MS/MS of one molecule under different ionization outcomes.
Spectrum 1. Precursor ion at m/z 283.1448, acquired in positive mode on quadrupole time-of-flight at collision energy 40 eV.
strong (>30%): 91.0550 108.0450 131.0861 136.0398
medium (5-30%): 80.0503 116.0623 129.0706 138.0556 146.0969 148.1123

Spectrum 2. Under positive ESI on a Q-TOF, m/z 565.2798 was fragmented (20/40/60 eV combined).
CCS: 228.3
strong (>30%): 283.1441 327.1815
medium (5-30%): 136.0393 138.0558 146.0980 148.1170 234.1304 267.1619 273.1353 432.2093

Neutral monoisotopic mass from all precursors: 282.1375 from 283.1448 as [M+H]+; 282.1363 from 565.2798 as [2M+H]+.
Question: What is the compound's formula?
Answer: C17H18N2O2
Question: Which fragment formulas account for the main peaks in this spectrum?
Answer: from the [2M+H]+ precursor, 283.1441 C17H19N2O2+; 146.0980 C10H12N+; 138.0558 C7H8NO2+; 136.0393 C7H6NO2+
Question: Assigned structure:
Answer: C1(c2ccccc2)CCCN1C(=O)c1c[nH]c(=O)cc1C
